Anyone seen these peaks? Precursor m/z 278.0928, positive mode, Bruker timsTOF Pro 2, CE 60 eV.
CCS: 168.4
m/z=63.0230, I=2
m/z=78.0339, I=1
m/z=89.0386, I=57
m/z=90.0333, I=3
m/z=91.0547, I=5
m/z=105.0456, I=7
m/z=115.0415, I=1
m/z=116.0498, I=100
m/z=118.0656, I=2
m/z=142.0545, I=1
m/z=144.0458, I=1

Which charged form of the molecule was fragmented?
[M+H]+
Calculate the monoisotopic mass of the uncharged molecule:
277.0851
Neutral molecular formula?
C16H11N3O2
What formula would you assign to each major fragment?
116.0498 C8H6N+; 105.0456 C6H5N2+
In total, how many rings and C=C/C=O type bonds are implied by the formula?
13
Canonical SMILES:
N#Cc1ccc(O)c(NC(=O)c2cccc3cc[nH]c23)c1
Best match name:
N-(5-cyano-2-hydroxyphenyl)-1H-indole-7-carboxamide
